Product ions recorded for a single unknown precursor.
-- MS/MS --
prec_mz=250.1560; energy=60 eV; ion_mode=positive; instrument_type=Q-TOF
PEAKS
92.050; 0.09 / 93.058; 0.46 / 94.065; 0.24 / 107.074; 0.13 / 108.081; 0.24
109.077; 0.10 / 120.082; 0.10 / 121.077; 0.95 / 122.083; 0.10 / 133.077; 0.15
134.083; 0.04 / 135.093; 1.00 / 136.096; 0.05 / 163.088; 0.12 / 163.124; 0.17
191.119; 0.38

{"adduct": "[M+H]+", "formula": "C13H19N3O2", "smiles": "Cc1cc(N2CCCC(O)(CC(N)=O)C2)ccn1"}
